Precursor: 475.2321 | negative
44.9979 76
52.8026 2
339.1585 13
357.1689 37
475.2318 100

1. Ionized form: [M+HCOO]-
2. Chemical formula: C25H34O6
3. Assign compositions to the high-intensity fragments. 357.1689 C21H25O5-; 339.1585 C21H23O4-; 44.9979 CHO2-
4. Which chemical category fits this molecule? Lipids and lipid-like molecules > Steroids and steroid derivatives > Hydroxysteroids
5. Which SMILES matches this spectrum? CCCC1OC2CC3C4CCC5=CC(=O)C=CC5(C)C4C(O)CC3(C)C2(C(=O)CO)O1
6. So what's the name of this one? budesonide
7. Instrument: Orbitrap ID-X
8. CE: NCE 15
